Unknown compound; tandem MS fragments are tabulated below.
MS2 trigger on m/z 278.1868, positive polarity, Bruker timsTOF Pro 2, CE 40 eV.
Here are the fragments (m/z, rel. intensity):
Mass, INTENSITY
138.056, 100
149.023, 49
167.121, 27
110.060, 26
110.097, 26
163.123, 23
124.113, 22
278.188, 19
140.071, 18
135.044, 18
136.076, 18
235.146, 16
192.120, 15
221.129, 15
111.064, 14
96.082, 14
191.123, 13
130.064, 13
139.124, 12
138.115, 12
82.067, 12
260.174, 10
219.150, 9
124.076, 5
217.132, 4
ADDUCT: [M+H]+
NEUTRAL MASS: 277.1790
FRAGMENTS: 138.056 C7H8NO2+, 110.097 C7H12N+, 110.060 C6H8NO+
FORMULA: C15H23N3O2
SMILES: CCCc1nc(C(=O)N2CCCC3CN(C)CC32)co1
NAME: 4-[(4aS,7aS)-6-methyl-octahydro-1H-pyrrolo[3,4-b]pyridine-1-carbonyl]-2-propyl-1,3-oxazole
